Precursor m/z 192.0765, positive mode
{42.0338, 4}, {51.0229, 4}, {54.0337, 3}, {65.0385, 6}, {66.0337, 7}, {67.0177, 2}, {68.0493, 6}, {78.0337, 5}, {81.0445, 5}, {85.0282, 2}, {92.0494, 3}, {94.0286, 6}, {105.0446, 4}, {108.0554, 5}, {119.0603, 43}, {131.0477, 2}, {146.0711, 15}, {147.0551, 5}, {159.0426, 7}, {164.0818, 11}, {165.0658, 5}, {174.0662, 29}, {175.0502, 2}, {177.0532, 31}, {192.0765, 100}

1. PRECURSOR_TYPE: [M+H]+
2. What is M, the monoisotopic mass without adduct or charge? 191.0695
3. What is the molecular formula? C9H9N3O2
4. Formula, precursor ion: C9H10N3O2+
5. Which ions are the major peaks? 177.0532 C8H7N3O2+, 174.0662 C9H8N3O+, 164.0818 C8H10N3O+, 159.0426 C8H5N3O+, 146.0711 C8H8N3+
6. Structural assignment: Cc1cc2ncc(C(=O)O)c(C)n2n1
7. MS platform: Orbitrap ID-X, MSn scans merged into one pseudo-MS2
8. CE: stepped or merged NCE 20/40/45/60
